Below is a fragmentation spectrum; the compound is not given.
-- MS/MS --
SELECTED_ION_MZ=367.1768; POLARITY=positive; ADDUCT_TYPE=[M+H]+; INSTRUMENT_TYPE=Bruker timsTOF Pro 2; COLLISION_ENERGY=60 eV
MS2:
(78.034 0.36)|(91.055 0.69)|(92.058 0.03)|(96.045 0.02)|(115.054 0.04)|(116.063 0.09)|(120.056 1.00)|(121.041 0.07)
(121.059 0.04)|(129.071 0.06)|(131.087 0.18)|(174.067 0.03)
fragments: 131.087 C10H11+; 129.071 C10H9+; 120.056 C6H6N3+; 116.063 C9H8+; 115.054 C9H7+; 91.055 C7H7+; 78.034 C5H4N+
formula: C20H22N4O3
groups: amide, alcohol, benzene ring, pyridine
smiles: CC(NC(=O)CCc1nc(-c2ccccn2)no1)C(O)Cc1ccccc1
